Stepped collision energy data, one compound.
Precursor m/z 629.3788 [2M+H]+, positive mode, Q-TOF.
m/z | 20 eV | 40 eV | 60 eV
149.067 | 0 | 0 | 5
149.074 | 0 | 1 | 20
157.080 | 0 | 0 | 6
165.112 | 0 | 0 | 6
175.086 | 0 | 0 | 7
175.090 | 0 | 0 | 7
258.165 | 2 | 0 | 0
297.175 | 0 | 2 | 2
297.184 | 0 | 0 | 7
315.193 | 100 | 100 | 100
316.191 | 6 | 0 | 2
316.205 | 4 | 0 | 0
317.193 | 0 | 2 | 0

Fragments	315.193 C16H23N6O+
Formula	C16H22N6O
Smiles	c1cc(C(=O)N2CCn3c(nnc3C(C)C)C2)cc(N(C)C)n1
